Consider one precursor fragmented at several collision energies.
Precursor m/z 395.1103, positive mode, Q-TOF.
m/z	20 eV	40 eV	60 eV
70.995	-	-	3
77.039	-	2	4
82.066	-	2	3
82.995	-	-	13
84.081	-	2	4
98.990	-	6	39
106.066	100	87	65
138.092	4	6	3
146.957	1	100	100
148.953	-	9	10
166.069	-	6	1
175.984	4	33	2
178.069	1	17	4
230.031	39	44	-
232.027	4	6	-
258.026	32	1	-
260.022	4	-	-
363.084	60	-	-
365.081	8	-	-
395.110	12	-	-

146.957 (C4H3O2S2+) becomes the base peak at high energy, while 106.066 (C7H8N+) holds that role at low energy.
What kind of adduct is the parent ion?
[M+H]+
Which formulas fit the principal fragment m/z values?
363.084 C17H19N2O3S2+; 258.026 C10H12NO3S2+; 230.031 C9H12NO2S2+; 175.984 C5H6NO2S2+; 146.957 C4H3O2S2+; 106.066 C7H8N+; 82.995 C4H3S+
Deduce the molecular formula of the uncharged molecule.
C18H22N2O4S2
Output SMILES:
COCc1ccc(NC(=O)C2CCCN(S(=O)(=O)c3cccs3)C2)cc1
